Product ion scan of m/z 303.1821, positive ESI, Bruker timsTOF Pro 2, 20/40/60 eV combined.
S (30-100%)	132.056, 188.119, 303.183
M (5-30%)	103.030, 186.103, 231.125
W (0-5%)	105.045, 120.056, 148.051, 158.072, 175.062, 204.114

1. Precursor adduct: [M+H]+
2. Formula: C16H22N4O2
3. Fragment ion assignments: 231.125 C12H15N4O+; 175.062 C8H7N4O+; 158.072 C9H8N3+; 120.056 C6H6N3+; 103.030 C6H3N2+
4. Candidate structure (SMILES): COC(C)(C)c1nc(-c2ccc(N3CCCCC3)nc2)no1
